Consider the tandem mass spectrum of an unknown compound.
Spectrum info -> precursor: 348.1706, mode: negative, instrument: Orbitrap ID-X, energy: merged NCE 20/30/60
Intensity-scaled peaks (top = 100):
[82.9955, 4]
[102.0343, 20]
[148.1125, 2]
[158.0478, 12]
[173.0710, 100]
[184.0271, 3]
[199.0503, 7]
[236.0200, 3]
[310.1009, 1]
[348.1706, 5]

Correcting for [M-H]-, the parent compound comes out at 348.1706 + 1.0073 = 349.1779 Da.
Accurate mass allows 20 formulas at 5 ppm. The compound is C21H23N3O2 (-3.3 ppm, 12 rings plus double bonds).
Working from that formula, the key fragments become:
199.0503 C11H7N2O2-, loss of C10H15N
184.0271 C10H4N2O2-, loss of C11H18N
173.0710 C10H9N2O-, loss of C11H13NO
158.0478 C9H6N2O-, loss of C12H16NO
102.0343 C7H4N-, loss of C14H18N2O2
The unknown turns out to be N-(4-butylphenyl)-2-(3-methyl-4-oxo-3,4-dihydrophthalazin-1-yl)acetamide; its formula is C21H23N3O2 and its SMILES is CCCCc1ccc(NC(=O)Cc2nn(C)c(=O)c3ccccc23)cc1.
